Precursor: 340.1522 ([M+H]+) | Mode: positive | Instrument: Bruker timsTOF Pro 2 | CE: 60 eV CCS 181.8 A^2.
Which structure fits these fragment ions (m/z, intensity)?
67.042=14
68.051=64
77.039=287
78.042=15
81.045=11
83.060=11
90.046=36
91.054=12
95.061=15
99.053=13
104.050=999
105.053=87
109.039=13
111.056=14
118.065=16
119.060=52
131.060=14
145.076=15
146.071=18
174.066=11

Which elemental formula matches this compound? C16H17N7O2
Propose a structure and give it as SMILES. CC(C(=O)NCc1nc(C2CC2)no1)n1nnc(-c2ccccc2)n1
